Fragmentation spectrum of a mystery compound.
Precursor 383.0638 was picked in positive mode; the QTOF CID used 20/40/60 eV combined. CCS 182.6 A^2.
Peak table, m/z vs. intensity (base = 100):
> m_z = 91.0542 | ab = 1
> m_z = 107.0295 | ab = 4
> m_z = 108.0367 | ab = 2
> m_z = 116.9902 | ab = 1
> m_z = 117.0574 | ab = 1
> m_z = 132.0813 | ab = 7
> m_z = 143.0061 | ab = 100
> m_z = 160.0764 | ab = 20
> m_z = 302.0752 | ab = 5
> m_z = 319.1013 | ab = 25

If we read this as [M+H]+, the neutral should be 383.0638 - 1.0073 = 382.0565 Da.
Taking C17H16ClFN2O3S from the 202 candidates at 10 ppm (+2.9 ppm error, RDBE 10).
Proposed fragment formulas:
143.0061 C7H5ClF+, loss of C10H12N2O3S
132.0813 C9H10N+, loss of C8H7ClFNO3S
107.0295 C7H4F+, loss of C10H13ClN2O3S
Parts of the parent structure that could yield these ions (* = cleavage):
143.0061 *Cc1cc(Cl)ccc1F
107.0295 *Cc1cc(*)ccc1F
The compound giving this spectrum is 1-(5-chloro-2-fluorophenyl)-N-[2-(2-oxo-2,3-dihydro-1H-indol-1-yl)ethyl]methanesulfonamide, C17H16ClFN2O3S, SMILES O=C1Cc2ccccc2N1CCNS(=O)(=O)Cc1cc(Cl)ccc1F.
